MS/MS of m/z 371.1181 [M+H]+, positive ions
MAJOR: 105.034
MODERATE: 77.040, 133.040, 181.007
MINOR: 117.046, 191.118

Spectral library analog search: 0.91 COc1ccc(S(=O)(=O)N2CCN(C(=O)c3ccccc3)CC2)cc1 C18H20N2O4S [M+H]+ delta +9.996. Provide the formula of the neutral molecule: C18H18N4O3S. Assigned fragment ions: 191.118 C11H15N2O+, 181.007 C7H5N2O2S+, 117.046 C7H5N2+, 105.034 C7H5O+, 77.040 C6H5+. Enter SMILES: O=C(c1ccccc1)N1CCN(S(=O)(=O)c2c[nH]c3ncccc23)CC1. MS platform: Bruker timsTOF Pro 2. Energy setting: 40 eV. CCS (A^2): 186.8.
